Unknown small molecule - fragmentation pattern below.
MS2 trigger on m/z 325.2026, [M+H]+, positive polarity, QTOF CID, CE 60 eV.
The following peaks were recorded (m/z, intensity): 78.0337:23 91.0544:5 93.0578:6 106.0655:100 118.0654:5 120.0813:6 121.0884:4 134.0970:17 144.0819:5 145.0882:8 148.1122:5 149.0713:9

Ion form [M+H]+; neutral M computed as 325.2026 - 1.0073 = 324.1953.
Mass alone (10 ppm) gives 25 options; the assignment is C19H24N4O, error +1.0 ppm, RDBE 10.
The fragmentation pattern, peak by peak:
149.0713 C8H9N2O+, loss of C11H16N2
145.0882 C10H11N+, loss of C9H14N3O
134.0970 C9H12N+, loss of C10H13N3O
120.0813 C8H10N+, loss of C11H15N3O
106.0655 C7H8N+, loss of C12H17N3O
93.0578 C6H7N+, loss of C13H18N3O
78.0337 C5H4N+, loss of C14H21N3O
The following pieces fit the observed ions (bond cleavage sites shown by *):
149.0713 *C(=O)NCCc1ccccn1
145.0882 *c1ccccc1N(C)CC(*)C
134.0970 *Cc1ccccc1N(C)C*
106.0655 *CCc1ccccn1
Confirmed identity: 1,3-dimethyl-N-[2-(pyridin-2-yl)ethyl]-2,3,4,5-tetrahydro-1H-1,4-benzodiazepine-4-carboxamide, C19H24N4O, CC1CN(C)c2ccccc2CN1C(=O)NCCc1ccccn1
